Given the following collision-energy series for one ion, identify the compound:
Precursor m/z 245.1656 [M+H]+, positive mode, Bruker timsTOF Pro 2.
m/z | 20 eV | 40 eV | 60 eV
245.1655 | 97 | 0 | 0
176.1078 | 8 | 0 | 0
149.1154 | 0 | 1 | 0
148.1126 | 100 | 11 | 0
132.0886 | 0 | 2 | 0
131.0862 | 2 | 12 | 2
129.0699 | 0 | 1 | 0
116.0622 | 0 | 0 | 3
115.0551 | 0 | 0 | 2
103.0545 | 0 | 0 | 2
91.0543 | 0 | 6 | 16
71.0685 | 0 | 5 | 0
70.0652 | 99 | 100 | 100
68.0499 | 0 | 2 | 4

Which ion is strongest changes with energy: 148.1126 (C10H14N+) at the low end, 70.0652 (C4H8N+) at the high end.
Q: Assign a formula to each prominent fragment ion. 148.1126 C10H14N+; 131.0862 C10H11+; 91.0543 C7H7+; 70.0652 C4H8N+. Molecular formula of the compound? C15H20N2O. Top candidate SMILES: O=C(C1CCCN1)N1CCC(c2ccccc2)C1.
